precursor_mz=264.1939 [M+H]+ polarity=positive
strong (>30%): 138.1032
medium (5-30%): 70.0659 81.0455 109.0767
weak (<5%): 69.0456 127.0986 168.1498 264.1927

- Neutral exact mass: 263.1858
- Formula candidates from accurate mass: C9H22FN7O (-1.4 ppm), C12H21N7 (+3.0 ppm), C11H26ClN5 (-4.0 ppm), C16H25NO2 (-7.2 ppm), C9H25N7S (-9.8 ppm); 7 CHNOPSFCl formulas within 10 ppm
- Provide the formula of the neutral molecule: C12H21N7
- Key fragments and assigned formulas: 138.1032 C7H12N3+, 109.0767 C6H9N2+, 81.0455 C4H5N2+, 70.0659 C4H8N+
- Name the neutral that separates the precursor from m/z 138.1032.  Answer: C5H10N4
- Contained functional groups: secondary amine; pyrazole
- Please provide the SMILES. CCCCn1nnnc1CNC(C)Cn1cccn1
- MS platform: Bruker timsTOF Pro 2
- CE: stepped 20/40/60 eV
- CCS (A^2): 163.1
